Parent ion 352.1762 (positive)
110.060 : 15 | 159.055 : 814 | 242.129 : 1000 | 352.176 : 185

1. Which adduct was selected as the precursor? [M+H]+
2. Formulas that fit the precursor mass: C19H21N5O2 (-1.7 ppm), C16H27F2NO3S (+2.7 ppm), C13H27Cl2N7 (-4.5 ppm); 20 CHNOPSFCl formulas within 5 ppm
3. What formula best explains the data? C19H21N5O2
4. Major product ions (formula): 242.129 C14H16N3O+, 159.055 C9H7N2O+
5. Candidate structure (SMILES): Cc1ccc(OC2CCCN(C(=O)c3c(C)nc4ccccn34)C2)nn1
6. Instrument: Orbitrap ID-X
7. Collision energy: 20% (normalized)
